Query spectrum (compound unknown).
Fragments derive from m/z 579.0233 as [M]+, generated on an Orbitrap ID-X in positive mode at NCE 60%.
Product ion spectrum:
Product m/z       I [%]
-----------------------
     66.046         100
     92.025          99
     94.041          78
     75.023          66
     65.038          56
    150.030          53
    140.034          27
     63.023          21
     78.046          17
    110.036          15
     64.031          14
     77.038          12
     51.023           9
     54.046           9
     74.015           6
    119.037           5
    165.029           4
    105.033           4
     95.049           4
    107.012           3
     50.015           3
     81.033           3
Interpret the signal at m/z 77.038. C6H5+
Interpret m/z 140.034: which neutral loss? C14H9N5O8S2
Give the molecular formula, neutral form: C20H15N6O11S2+
Structure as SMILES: COc1cc([N+](=O)[O-])ccc1-[n+]1nc(-c2ccc(S(=O)(=O)O)cc2S(=O)(=O)O)nn1-c1ccc([N+](=O)[O-])cc1
Q: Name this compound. WST-8
